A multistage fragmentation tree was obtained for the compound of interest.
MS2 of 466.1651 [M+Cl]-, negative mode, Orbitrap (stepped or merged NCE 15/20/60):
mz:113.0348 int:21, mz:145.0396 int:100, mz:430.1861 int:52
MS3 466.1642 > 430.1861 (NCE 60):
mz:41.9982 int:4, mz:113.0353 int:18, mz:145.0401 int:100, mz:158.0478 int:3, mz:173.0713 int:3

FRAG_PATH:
C24H25ClN5O3- -(ClH)-> C24H24N5O3-
formula	C24H25N5O3
class	Organic acids and derivatives / Carboxylic acids and derivatives
smiles	CC(NC(=O)C(C)n1cnc2ccccc2c1=O)C(=O)NCCc1c[nH]c2ccccc12
